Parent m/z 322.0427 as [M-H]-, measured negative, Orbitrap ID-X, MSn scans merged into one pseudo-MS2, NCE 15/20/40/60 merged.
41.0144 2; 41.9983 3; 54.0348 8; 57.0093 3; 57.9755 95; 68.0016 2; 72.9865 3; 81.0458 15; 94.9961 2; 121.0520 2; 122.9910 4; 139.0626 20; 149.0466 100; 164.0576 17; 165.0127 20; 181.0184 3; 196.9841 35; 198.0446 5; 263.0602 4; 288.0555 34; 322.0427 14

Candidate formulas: C13H14N3O3PS (+1.9 ppm), C12H16ClFNO4P (+3.2 ppm), C12H13N5O2S2 (-3.4 ppm), C11H12ClF2N3O4 (+4.8 ppm), C12H5N9O3 (-4.8 ppm); 43 CHNOPSFCl formulas within 5 ppm
So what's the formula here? C12H13N5O2S2
Which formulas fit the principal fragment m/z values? 198.0446 C6H8N5OS-, 196.9841 C7H5N2OS2-, 122.9910 C6H3OS-, 81.0458 C4H5N2-, 72.9865 CHN2S-, 57.9755 CNS-, 41.9983 CNO-
Fragment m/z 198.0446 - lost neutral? C6H4OS
Which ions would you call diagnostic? 41.9983 = cyanate
Any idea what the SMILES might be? Cn1nccc1C(=O)NC(=S)NNC(=O)Cc1cccs1
